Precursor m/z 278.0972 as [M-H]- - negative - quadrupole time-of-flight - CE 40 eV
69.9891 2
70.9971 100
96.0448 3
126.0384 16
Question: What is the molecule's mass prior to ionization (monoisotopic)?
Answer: 279.1041
Question: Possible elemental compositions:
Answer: C13H17N3O2S (+1.2 ppm), C10H18FN3O3S (-2.9 ppm), C15H15F2NO2 (-9.3 ppm); 25 CHNOPSFCl formulas within 10 ppm
Question: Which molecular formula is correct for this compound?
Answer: C13H17N3O2S
Question: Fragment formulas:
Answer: 126.0384 C6H8NS-, 96.0448 C5H6NO-
Question: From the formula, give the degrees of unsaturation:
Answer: 7
Question: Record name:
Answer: N-[(3,5-dimethyl-1,2-oxazol-4-yl)methyl]-2-ethyl-4-methyl-1,3-thiazole-5-carboxamide
Question: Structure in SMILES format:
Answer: CCc1nc(C)c(C(=O)NCc2c(C)noc2C)s1
